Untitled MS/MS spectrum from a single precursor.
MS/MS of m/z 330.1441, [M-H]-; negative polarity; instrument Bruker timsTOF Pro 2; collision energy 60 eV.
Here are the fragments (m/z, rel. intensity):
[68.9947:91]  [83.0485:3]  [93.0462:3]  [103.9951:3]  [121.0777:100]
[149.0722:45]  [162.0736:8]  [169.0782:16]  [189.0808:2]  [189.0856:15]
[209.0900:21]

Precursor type [M-H]-; M(neutral) = 330.1441 + 1.0073 = 331.1514 Da.
Accurate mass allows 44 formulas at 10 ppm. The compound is C15H20F3N3O2 (+1.9 ppm, 6 rings plus double bonds).
Consistent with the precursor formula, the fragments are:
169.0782 C8H10FN2O-, loss of C7H9F2NO
162.0736 C7H10F2NO-, loss of C8H9FN2O
149.0722 C8H9N2O-, loss of C7H10F3NO
93.0462 C5H5N2-, loss of C10H14F3NO2
83.0485 C5H7O-, loss of C10H12F3N3O
68.9947 CF3-, loss of C14H19N3O2
Output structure Cc1ccc(O)c(CN2CCCC(C(=O)NCC(F)(F)F)C2)n1, formula C15H20F3N3O2.
